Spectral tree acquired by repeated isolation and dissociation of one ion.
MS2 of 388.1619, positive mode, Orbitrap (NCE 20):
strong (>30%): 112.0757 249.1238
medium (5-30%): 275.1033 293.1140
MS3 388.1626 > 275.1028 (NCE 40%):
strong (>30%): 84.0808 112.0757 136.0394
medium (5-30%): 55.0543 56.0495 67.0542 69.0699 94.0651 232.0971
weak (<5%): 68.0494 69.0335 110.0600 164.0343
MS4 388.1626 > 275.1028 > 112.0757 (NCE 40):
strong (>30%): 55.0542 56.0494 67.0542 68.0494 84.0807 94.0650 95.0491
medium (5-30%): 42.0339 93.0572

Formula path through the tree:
C18H22N5O5+ -(C4H7N3O)-> C14H15N2O4+ -(C8H5NO3)-> C6H10NO+
Which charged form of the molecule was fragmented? [M+H]+. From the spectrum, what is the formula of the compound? C18H21N5O5. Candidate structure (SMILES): Cc1noc(CNC(=O)N2CCC(C(=O)Nc3ccc4c(c3)OCO4)CC2)n1.
